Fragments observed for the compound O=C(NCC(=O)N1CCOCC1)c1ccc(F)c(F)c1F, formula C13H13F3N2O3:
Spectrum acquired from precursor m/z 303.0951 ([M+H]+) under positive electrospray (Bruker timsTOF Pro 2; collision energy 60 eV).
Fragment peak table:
LARGE (30-100%): 131.011; 159.006
MEDIUM (5-30%): 81.014; 159.018
SMALL (0-5%): 88.076
